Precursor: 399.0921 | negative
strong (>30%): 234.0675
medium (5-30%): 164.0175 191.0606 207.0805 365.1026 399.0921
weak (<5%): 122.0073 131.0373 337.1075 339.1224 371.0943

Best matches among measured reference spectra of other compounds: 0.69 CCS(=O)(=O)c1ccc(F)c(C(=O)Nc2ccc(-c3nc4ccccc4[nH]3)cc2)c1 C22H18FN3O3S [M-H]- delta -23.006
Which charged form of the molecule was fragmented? [M-H]-
MONOISOTOPIC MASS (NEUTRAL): 400.0994
What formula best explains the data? C22H16N4O2S
SMILES: O=C1CSc2ccc(C(=O)Nc3cccc(-c4nc5ccccc5[nH]4)c3)cc2N1
Instrument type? Bruker timsTOF Pro 2
Collision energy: 40 eV
CCS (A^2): 206.8
